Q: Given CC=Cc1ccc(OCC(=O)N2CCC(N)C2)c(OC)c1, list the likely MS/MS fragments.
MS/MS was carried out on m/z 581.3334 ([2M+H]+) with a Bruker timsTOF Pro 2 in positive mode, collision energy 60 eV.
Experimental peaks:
|m/z|norm. int. [%]|
|:-:|:-:|
|87.0925|23|
|99.0922|69|
|113.0716|21|
|127.0875|78|
|175.0761|24|
|187.1125|24|
|189.0915|47|
|203.1071|100|
|205.1226|68|
|217.1226|37|
|251.1388|21|
